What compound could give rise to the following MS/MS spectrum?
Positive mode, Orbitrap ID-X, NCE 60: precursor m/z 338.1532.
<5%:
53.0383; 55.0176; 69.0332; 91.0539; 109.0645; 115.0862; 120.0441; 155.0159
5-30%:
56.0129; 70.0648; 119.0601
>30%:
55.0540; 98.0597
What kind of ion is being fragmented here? [M+H]+
Top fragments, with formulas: 119.0601 C7H7N2+, 98.0597 C5H8NO+, 70.0648 C4H8N+, 56.0129 C2H2NO+, 55.0540 C4H7+
Which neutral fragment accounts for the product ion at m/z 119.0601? C9H17NO3S
Which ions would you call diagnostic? 70.0648 = pyrrolinium (proline/pyrrolidine immonium)
MolecularFormula: C16H23N3O3S
What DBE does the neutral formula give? 7
Any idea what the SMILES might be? Cc1ccc(S(=O)(=O)N2CCN(C(=O)N3CCCC3)CC2)cc1
